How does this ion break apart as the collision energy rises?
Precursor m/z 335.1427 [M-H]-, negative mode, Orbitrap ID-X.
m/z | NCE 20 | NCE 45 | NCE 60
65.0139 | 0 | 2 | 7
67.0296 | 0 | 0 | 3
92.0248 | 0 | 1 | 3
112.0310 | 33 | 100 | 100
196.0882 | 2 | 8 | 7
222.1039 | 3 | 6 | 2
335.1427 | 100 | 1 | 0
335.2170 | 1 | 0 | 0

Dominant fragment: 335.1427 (C15H17F2N6O-) at low energy, 112.0310 (C4H3FN3-) at high energy.
What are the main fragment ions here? 112.0310 C4H3FN3-. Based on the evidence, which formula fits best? C15H18F2N6O. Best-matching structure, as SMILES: CC(C)c1nc(N2CCN(c3ncncc3F)CC2)[nH]c(=O)c1F.
